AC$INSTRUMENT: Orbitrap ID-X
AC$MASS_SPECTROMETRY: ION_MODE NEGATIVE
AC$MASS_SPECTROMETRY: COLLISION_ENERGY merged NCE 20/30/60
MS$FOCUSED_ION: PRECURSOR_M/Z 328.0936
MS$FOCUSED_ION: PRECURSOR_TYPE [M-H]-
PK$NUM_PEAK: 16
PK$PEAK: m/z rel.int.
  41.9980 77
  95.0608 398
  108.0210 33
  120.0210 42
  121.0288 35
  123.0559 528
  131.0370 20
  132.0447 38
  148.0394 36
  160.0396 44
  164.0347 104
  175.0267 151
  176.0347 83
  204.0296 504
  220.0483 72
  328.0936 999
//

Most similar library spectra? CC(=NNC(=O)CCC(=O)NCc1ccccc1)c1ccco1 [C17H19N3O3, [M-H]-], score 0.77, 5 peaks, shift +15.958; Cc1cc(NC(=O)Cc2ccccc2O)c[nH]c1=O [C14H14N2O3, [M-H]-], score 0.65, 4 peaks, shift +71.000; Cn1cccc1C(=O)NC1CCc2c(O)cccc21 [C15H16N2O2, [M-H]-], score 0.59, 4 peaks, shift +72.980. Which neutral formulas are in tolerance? C16H15N3O5 (-0.9 ppm), C22H13F2N (-2.2 ppm), C9H21ClN5O4P (-3.3 ppm), C17H19N3S2 (-3.5 ppm), C10H21Cl2N5O3 (-3.9 ppm); 28 CHNOPSFCl formulas within 5 ppm. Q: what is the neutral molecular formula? C16H15N3O5. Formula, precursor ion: C16H14N3O5-. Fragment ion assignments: 204.0296 C10H6NO4-; 123.0559 C6H7N2O-; 95.0608 C5H7N2-. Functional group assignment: amide; benzene ring; furan. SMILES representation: c1cc2c(cc1C(=O)NCC(=O)NN=C(C)c1ccco1)OCO2.
